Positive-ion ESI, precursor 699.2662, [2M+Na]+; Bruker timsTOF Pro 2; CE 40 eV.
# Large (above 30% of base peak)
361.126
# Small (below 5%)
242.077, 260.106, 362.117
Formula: C18H18N4O3
Smiles: COc1ccc(CCC(=O)OCc2nnnn2-c2ccccc2)cc1
Name: (1-phenyl-1H-1,2,3,4-tetrazol-5-yl)methyl 3-(4-methoxyphenyl)propanoate
